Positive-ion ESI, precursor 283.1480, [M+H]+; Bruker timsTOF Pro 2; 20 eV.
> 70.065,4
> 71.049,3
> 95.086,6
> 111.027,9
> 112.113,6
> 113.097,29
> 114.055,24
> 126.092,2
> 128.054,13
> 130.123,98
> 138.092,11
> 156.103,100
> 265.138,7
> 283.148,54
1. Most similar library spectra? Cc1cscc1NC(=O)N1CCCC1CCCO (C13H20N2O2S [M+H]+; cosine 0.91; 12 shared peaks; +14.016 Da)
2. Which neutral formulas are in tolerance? C22H18 (-0.5 ppm), C12H16F2N6 (+1.0 ppm), C14H22N2O2S (+1.9 ppm), C12H24FO4P (+3.9 ppm); 21 CHNOPSFCl formulas within 10 ppm
3. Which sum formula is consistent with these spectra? C14H22N2O2S
4. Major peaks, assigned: 156.103 C8H14NO2+; 130.123 C7H16NO+; 128.054 C6H10NS+; 114.055 C5H8NO2+; 113.097 C7H13O+
5. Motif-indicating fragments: 70.065 = pyrrolinium (proline/pyrrolidine immonium)
6. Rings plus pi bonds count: 5
7. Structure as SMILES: C(O)CCC1CCCN1C(=O)NCCc1cccs1
